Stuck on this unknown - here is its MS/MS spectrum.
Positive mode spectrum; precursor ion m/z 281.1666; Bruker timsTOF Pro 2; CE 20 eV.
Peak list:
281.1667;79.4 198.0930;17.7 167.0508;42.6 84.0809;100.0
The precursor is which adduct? [M+H]+
Provide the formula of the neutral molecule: C15H21FN2O2
Molecular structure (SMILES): COCc1cc(C(=O)N(C)C2CCNCC2)ccc1F
